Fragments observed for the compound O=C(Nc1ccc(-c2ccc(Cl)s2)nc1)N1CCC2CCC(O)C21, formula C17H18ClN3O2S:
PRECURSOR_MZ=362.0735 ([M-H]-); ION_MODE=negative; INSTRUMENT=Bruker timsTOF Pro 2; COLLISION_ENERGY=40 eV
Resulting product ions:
<peaks>
108.0813: I = 33
124.0761: I = 252
126.0921: I = 999
171.0012: I = 37
173.0183: I = 317
198.9969: I = 768
208.9934: I = 372
234.9732: I = 427
326.0976: I = 62
344.0633: I = 30
362.0728: I = 321
</peaks>
